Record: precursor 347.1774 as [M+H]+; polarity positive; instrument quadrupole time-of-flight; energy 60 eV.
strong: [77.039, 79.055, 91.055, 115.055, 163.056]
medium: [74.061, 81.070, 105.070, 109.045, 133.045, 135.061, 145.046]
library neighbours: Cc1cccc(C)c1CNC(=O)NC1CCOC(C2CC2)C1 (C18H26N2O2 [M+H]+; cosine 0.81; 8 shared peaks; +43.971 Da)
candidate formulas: C19H23FN2O3 (+2.5 ppm), C11H28ClFN6OS (-4.8 ppm), C14H29F2O5P (-5.6 ppm), C16H27FN2O3S (-7.3 ppm); 56 CHNOPSFCl formulas within 10 ppm
formula: C19H23FN2O3
name: 1-(2-cyclopropyloxan-4-yl)-3-[(5-fluoro-3-methyl-1-benzofuran-2-yl)methyl]urea
smiles: Cc1c(CNC(=O)NC2CCOC(C3CC3)C2)oc2ccc(F)cc12
